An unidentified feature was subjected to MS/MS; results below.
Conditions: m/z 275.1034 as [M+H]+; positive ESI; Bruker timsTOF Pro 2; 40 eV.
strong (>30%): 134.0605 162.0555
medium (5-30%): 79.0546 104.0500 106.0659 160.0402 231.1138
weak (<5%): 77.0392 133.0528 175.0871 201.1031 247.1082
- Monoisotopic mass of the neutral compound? 274.0954
- Fragment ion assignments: 231.1138 C13H15N2O2+, 201.1031 C12H13N2O+, 162.0555 C9H8NO2+, 160.0402 C9H6NO2+, 134.0605 C8H8NO+, 133.0528 C8H7NO+, 106.0659 C7H8N+, 104.0500 C7H6N+
- Determine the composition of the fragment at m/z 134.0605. C8H8NO+
- Which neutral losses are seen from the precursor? CO2 (carbon dioxide) to 231.1138
- Formula: C14H14N2O4
- Rings/DBs: 9
- Moieties: carboxylic acid, amide, pyridine, pyrrolidine, furan
- Molecular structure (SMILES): Cc1ccc2oc(C(=O)N3CCCC3C(=O)O)cc2n1
